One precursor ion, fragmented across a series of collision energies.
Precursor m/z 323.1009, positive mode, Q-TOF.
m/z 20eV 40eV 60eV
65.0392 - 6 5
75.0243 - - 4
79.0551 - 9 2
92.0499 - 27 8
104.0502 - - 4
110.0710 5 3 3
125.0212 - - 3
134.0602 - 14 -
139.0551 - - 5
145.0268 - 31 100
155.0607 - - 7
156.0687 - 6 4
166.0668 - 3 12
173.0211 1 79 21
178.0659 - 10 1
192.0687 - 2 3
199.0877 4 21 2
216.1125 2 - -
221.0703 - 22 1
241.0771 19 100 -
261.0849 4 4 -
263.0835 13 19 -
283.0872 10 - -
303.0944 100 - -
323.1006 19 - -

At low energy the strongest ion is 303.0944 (C16H13F2N2O2+), but at high energy 145.0268 (C7H4F3+) outgrows it.
In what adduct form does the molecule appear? [M+H]+
Propose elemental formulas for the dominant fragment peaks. 303.0944 C16H13F2N2O2+, 283.0872 C16H12FN2O2+, 263.0835 C16H11N2O2+, 241.0771 C14H10FN2O+, 221.0703 C14H9N2O+, 173.0211 C8H4F3O+, 145.0268 C7H4F3+, 134.0602 C8H8NO+
Predicted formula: C16H13F3N2O2
Canonical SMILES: CC(=O)Nc1cccc(NC(=O)c2ccccc2C(F)(F)F)c1
So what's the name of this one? N-(3-acetamidophenyl)-2-(trifluoromethyl)benzamide
